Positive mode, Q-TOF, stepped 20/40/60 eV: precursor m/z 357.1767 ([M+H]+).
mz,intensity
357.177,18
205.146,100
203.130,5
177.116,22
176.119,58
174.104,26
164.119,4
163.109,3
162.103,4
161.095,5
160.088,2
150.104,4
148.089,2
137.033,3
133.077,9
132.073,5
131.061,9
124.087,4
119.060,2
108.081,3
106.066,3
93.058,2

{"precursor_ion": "C14H20F3N8+", "formula": "C14H19F3N8", "smiles": "CN(C)c1ccc(C2CCCN2Cc2nnnn2CC(F)(F)F)nn1", "name": "N,N-dimethyl-6-(1-{[1-(2,2,2-trifluoroethyl)-1H-1,2,3,4-tetrazol-5-yl]methyl}pyrrolidin-2-yl)pyridazin-3-amine"}
